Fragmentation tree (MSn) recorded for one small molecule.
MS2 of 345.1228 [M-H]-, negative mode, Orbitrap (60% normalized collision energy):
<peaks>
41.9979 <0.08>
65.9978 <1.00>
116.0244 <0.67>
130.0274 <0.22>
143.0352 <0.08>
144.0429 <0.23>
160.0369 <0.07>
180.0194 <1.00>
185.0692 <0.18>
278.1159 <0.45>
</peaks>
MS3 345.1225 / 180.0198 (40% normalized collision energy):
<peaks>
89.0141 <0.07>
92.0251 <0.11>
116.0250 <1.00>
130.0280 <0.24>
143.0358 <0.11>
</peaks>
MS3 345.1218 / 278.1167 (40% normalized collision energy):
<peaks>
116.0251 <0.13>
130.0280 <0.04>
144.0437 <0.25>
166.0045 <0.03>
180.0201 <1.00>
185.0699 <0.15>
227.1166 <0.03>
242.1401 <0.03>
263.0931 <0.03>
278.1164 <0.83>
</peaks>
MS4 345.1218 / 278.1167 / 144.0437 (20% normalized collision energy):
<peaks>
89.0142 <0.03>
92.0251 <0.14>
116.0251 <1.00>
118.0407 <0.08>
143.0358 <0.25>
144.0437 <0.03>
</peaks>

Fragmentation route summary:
C16H18ClN6O-, minus C3HNO gives C13H17ClN5-, minus C6H13ClN gives C7H4N4-
- Provide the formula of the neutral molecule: C16H19ClN6O
- Propose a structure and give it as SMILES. CC1CCN(C(=O)CC#N)CC1N(C)c1nc(Cl)nc2[nH]ccc12
